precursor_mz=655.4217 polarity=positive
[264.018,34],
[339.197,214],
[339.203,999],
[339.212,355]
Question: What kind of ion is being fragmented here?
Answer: [2M+Na]+
Question: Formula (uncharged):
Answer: C19H28N2O2
Question: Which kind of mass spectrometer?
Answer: Bruker timsTOF Pro 2
Question: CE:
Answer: 60 eV
Question: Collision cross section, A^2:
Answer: 288.4
